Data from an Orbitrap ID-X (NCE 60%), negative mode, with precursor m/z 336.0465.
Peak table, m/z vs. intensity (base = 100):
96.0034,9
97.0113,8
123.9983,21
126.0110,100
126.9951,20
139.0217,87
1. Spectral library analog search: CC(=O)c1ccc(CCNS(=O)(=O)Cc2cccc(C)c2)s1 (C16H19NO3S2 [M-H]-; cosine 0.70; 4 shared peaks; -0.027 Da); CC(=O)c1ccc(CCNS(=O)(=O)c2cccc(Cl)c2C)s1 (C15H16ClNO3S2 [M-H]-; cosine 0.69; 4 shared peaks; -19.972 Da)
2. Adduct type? [M-H]-
3. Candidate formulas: C14H9F6NO2 (+0.1 ppm), C16H16ClNO3S (-0.5 ppm), C9H19Cl2FN3O3P (+3.8 ppm); 46 CHNOPSFCl formulas within 5 ppm
4. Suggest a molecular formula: C16H16ClNO3S
5. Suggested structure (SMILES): c1cc(C(C)=O)sc1CCNC(=O)COc1ccc(Cl)cc1
